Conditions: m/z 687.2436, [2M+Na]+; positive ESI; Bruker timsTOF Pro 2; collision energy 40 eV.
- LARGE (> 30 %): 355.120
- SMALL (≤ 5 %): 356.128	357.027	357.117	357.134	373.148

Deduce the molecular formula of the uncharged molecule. C16H17FN4O3
